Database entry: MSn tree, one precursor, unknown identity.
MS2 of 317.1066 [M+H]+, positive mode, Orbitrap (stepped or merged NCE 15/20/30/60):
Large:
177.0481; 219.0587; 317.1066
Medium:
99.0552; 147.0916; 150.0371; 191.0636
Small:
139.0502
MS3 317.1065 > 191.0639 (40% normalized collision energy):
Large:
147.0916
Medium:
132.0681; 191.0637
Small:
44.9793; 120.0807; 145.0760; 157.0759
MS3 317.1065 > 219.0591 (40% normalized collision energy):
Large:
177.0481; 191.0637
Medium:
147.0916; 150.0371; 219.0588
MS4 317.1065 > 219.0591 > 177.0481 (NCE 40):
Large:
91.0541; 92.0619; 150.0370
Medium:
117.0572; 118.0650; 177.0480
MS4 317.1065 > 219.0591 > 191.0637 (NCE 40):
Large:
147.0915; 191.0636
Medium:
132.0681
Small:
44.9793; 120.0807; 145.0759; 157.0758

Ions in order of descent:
C15H17N4O2S+ -(C5H6N2O2)-> C10H11N2S+
C15H17N4O2S+ -(C4H6N2O)-> C11H11N2OS+ -(C2H2O)-> C9H9N2S+
C15H17N4O2S+ -(C4H6N2O)-> C11H11N2OS+ -(CO)-> C10H11N2S+
{"formula": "C15H16N4O2S", "smiles": "c12cc(C)c(C)cc1nc(SCC(=O)Nc1cc(C)on1)[nH]2"}
